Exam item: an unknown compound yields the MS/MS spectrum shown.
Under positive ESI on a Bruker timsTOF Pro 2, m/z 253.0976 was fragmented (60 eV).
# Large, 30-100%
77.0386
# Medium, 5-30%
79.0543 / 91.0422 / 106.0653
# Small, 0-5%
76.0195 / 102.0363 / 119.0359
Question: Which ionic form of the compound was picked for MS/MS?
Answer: [M+H]+
Question: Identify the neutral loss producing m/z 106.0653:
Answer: C8H5NO2
Question: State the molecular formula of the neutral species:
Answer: C15H12N2O2
Question: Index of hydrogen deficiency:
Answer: 11
Question: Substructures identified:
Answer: nitrile; carbamate; benzene ring
Question: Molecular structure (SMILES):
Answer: CN(C(=O)Oc1ccc(C#N)cc1)c1ccccc1
Question: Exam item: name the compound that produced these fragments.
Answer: 4-cyanophenyl N-methyl-N-phenylcarbamate
